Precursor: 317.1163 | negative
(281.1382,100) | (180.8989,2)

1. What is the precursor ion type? [M+Cl]-
2. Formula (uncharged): C15H22O5
3. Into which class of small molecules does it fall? Benzoic acids and derivatives
4. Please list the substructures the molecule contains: ester; phenol; benzene ring; long alkyl chain
5. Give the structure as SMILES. C(CC)CCCCCOC(=O)c1cc(O)c(O)c(O)c1
6. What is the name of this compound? Octyl gallate
7. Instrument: Orbitrap ID-X
8. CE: NCE 15%
